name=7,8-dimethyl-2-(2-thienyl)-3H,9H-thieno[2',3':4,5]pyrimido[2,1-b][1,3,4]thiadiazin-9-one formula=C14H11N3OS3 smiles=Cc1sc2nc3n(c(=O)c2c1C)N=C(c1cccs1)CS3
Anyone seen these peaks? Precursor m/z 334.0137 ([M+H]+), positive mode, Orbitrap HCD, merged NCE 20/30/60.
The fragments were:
STRONG: [166.032	275.031	334.014]
MEDIUM: [111.026	138.037	225.015]
WEAK: [94.065	104.049	123.013	191.027	195.988]
